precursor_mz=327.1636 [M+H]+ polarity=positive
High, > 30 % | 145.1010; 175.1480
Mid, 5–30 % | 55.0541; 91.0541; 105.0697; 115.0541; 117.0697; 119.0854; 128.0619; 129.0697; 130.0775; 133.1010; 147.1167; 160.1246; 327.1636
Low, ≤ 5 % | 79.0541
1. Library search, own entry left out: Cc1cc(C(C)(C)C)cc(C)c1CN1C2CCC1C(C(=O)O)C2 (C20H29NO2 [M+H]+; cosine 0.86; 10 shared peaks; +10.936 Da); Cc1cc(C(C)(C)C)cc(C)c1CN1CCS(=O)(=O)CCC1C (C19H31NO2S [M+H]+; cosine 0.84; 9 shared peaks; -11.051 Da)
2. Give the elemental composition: C18H22N4S
3. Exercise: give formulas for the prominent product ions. 175.1480 C13H19+, 160.1246 C12H16+, 145.1010 C11H13+, 119.0854 C9H11+, 117.0697 C9H9+, 115.0541 C9H7+, 105.0697 C8H9+, 91.0541 C7H7+
4. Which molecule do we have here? 4-tert-butyl-2,6-dimethylbenzyl 9H-purin-6-yl sulfide
5. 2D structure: Cc1cc(C(C)(C)C)cc(C)c1CSc1ncnc2nc[nH]c12
6. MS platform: Orbitrap ID-X, MSn scans merged into one pseudo-MS2
7. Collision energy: NCE 15/20/40/60 merged
